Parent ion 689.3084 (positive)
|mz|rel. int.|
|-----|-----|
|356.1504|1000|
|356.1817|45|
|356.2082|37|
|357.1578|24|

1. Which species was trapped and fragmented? [2M+Na]+
2. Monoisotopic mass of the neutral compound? 333.1601
3. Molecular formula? C16H20FN5O2
4. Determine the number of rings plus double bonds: 9
5. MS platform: Bruker timsTOF Pro 2
6. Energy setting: 20 eV
7. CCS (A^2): 268.9
